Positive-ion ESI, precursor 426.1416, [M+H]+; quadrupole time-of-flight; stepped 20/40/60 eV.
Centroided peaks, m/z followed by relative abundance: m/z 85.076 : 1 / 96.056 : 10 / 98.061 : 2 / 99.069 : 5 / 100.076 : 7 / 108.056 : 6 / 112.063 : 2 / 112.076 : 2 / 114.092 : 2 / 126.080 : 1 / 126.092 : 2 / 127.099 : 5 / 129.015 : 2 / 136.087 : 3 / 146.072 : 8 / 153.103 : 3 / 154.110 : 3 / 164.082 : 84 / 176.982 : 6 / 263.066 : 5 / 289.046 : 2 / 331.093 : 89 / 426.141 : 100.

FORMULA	C18H21F2N5O3S
SMILES	O=C(CCCNc1ncccn1)N1CCN(S(=O)(=O)c2ccc(F)cc2F)CC1
NAME	1-[4-(2,4-difluorobenzenesulfonyl)piperazin-1-yl]-4-[(pyrimidin-2-yl)amino]butan-1-one
